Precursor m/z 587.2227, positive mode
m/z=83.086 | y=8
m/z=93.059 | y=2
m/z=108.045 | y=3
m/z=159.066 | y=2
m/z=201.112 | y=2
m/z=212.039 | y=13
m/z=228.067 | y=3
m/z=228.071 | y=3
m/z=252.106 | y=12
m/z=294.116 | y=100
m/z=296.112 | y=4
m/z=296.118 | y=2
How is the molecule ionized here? [2M+H]+
Anyone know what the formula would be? C15H19NO3S
Structure, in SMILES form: CCS(=O)(=O)c1ccc(NC(=O)CC2C=CCC2)cc1
Instrument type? Bruker timsTOF Pro 2
Energy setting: 20/40/60 eV combined
Collision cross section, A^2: 239.8
